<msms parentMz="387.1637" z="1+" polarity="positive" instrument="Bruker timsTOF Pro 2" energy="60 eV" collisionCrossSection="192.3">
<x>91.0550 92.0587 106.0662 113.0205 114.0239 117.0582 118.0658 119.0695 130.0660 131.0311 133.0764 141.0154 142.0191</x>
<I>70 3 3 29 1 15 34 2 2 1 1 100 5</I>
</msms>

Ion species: [M+H]+
What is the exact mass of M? 386.1554
PRECURSOR_FORMULA: C20H21F2N4O2+
Which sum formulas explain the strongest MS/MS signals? 113.0205 C6H3F2+
Label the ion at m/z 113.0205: C6H3F2+
Neutral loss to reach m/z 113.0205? C14H18N4O2
Proposed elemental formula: C20H20F2N4O2
rdbe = 12
List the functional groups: amide; aniline nitrogen; benzene ring; aryl fluoride
Compound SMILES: CCN(Cc1ccccc1NCc1noc(-c2ccc(F)cc2F)n1)C(C)=O
Which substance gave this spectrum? N-{[2-({[5-(2,4-difluorophenyl)-1,2,4-oxadiazol-3-yl]methyl}amino)phenyl]methyl}-N-ethylacetamide
